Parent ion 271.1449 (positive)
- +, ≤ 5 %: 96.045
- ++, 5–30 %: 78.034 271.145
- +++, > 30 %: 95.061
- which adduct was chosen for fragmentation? [M+H]+
- what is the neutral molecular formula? C16H18N2O2
- Assigned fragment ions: 95.061 C5H7N2+, 78.034 C5H4N+
- Please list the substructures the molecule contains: amide; benzene ring; pyridine
- Give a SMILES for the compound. c1(OCCCC(=O)Nc2ccncc2)ccc(C)cc1
- Instrument: Bruker timsTOF Pro 2
- Which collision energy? 20/40/60 eV combined
- CCS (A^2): 167.0
